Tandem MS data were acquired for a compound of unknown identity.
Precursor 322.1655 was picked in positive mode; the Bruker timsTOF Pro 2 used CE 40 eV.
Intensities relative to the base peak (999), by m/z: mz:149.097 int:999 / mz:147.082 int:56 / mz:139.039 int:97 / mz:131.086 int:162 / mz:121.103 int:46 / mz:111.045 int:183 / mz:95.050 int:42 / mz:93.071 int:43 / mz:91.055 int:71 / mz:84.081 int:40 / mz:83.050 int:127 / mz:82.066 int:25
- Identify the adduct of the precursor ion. [M+H]+
- Identify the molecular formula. C17H23NO5
- SMILES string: Cc1ccc(C2CCCCN2C(=O)C2=CC(O)C(O)C(O)C2)o1
